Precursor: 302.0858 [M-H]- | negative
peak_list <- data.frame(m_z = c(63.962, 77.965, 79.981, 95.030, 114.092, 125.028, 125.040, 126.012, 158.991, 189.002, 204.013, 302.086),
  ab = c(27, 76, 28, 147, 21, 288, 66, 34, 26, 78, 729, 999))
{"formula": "C13H18FNO4S", "fragments": "95.030 C6H4F-, 77.965 NO2S-", "rdbe": "5", "smiles": "COc1ccc(F)cc1S(=O)(=O)NCC1(O)CCCC1", "instrument": "Orbitrap ID-X", "collision_energy": "merged NCE 20/45/60"}
